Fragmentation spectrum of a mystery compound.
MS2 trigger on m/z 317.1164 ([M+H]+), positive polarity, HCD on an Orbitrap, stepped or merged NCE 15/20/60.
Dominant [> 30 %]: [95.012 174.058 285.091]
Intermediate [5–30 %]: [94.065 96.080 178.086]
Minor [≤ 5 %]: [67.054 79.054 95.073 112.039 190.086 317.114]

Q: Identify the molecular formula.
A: C13H20N2O5S
Q: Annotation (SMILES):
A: COC1(CNC(=O)c2ccoc2)CCN(S(C)(=O)=O)CC1
